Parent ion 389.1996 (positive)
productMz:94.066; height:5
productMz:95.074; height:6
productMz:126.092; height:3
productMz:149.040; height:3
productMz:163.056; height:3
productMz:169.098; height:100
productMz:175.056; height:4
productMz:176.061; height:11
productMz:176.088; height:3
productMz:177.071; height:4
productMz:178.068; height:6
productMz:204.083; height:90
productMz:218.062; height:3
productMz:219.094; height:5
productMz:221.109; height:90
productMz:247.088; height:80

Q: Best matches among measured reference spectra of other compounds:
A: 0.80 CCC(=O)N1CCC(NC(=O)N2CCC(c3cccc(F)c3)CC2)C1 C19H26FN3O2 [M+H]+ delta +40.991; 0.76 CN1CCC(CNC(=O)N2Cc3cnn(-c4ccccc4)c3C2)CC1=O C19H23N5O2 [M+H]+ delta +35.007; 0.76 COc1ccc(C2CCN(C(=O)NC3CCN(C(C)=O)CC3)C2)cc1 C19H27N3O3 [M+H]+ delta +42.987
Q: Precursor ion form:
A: [M+H]+
Q: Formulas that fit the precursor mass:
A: C11H30FN8O2PS (-2.8 ppm), C20H25FN4O3 (+3.2 ppm), C15H25F5N4O2 (+6.6 ppm), C15H34FN2O4PS (-9.7 ppm); 85 CHNOPSFCl formulas within 10 ppm
Q: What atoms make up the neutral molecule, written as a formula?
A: C20H25FN4O3
Q: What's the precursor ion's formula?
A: C20H26FN4O3+
Q: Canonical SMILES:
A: CN1CCC(CNC(=O)N2CCC(c3noc4cc(F)ccc34)CC2)CC1=O
Q: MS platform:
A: Bruker timsTOF Pro 2
Q: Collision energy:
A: 40 eV
